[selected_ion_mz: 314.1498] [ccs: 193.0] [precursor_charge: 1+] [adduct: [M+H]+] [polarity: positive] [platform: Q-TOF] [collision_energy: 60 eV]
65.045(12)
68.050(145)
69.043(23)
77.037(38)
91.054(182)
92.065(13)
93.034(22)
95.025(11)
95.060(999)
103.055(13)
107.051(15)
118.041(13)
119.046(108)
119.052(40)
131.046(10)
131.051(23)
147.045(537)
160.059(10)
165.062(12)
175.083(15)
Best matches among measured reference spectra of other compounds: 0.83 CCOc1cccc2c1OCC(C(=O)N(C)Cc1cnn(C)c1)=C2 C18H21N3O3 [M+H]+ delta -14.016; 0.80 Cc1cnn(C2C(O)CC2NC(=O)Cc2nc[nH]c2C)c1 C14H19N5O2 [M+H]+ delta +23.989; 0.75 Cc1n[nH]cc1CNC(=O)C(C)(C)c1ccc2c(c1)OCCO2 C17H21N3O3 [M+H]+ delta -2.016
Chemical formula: C17H19N3O3
What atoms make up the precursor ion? C17H20N3O3+
Q: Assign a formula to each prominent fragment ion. 147.045 C9H7O2+, 95.060 C5H7N2+, 91.054 C7H7+
Substructure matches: amide, benzene ring, pyrazole
Compound: 6-ethoxy-N-[1-(1H-pyrazol-4-yl)ethyl]-2H-chromene-3-carboxamide
Predicted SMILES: CCOc1ccc2c(c1)C=C(C(=O)NC(C)c1cn[nH]c1)CO2
